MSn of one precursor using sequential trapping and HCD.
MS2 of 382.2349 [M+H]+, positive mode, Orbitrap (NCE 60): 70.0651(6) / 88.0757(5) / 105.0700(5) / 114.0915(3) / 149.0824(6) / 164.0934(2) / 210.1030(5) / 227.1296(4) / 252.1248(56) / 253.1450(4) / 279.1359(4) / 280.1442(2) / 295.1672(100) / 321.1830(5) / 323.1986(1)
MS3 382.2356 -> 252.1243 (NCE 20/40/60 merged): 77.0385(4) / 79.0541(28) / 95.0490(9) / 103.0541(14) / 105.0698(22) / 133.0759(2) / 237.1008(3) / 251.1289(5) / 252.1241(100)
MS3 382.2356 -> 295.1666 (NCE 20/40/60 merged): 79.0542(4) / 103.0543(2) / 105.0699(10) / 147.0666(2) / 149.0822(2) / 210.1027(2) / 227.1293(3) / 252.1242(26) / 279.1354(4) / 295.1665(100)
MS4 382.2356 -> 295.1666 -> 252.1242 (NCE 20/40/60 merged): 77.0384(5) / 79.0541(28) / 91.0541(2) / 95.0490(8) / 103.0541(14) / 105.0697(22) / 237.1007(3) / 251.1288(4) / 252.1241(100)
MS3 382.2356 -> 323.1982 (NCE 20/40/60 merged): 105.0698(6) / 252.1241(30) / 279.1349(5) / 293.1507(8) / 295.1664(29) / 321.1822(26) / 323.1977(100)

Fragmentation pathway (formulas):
C20H28N7O+ -(C6H14N2O)-> C14H14N5+
C20H28N7O+ -(C4H9NO)-> C16H19N6+ -(C2H5N)-> C14H14N5+
C20H28N7O+ -(C2H5NO)-> C18H23N6+
Which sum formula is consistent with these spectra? C20H27N7O. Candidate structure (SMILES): Cc1ccc(Nc2nc(N3CCN(CCO)CC3)nc3c2cnn3C)cc1C.
